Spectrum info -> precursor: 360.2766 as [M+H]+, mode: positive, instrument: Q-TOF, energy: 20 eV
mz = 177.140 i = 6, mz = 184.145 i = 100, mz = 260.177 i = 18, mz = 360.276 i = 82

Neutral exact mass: 359.2685. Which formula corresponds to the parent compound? C20H33N5O. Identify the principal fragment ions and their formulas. 260.177 C15H22N3O+, 184.145 C9H18N3O+, 177.140 C11H17N2+. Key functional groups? tertiary amine, urea, pyridine, piperidine, piperazine. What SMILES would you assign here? CC(CN1CCN(C)CC1)NC(=O)N1CCC(Cc2cccnc2)CC1.
